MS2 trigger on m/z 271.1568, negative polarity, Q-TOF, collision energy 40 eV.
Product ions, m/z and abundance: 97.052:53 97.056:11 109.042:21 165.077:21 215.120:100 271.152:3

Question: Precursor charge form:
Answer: [M-H]-
Question: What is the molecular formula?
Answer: C15H20N4O
Question: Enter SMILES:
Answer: CC(C)C(Cc1ccccc1)C(=O)Nc1nncn1C
